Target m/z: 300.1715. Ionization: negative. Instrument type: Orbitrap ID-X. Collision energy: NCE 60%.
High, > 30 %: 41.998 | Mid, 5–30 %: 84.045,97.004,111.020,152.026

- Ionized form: [M-H]-
- Neutral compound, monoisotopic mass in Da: 301.1790
- Based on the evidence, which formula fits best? C17H23N3O2
- Formula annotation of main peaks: 84.045 C4H6NO-, 41.998 CNO-
- Going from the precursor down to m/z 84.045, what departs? C13H16N2O
- Characteristic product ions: 41.998 = cyanate
- RDB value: 8
- Resolved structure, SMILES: c1(C)cc(C)cc(C(C)NC(=O)Nc2c(C)noc2CC)c1
